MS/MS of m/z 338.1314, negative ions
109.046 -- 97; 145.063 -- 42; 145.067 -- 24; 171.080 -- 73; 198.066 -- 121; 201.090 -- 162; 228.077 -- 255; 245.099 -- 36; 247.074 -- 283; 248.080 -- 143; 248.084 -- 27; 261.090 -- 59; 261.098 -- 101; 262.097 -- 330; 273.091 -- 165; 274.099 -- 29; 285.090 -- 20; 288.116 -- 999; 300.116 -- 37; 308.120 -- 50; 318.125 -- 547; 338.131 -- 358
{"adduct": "[M-H]-", "formula": "C19H18FN3O2", "smiles": "Fc1cc(C)ccc1C(=O)Nc1ccc2[nH]c(C3CCCO3)nc2c1", "instrument": "Bruker timsTOF Pro 2", "collision_energy": "40 eV", "ccs": "184.1"}
